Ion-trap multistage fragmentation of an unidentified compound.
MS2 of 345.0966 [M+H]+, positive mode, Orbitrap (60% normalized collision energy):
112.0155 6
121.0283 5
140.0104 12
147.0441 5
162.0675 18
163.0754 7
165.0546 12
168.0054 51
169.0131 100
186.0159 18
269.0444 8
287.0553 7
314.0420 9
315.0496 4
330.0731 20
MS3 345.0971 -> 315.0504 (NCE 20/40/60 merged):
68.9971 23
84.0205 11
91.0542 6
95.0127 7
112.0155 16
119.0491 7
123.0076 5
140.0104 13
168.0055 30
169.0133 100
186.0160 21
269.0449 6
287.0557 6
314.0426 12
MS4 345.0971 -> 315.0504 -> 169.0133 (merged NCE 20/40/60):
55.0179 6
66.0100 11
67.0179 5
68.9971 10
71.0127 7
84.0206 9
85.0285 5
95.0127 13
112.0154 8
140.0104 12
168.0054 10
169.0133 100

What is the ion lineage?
C18H17O7+ -(C2H6)-> C16H11O7+
{"formula": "C18H16O7", "class": "Phenylpropanoids and polyketides > Flavonoids > O-methylated flavonoids", "name": "Eupatilin", "smiles": "COc1ccc(-c2cc(=O)c3c(O)c(OC)c(O)cc3o2)cc1OC", "reported_from": "Chrysanthemum indicum, Artemisia argyi and others"}
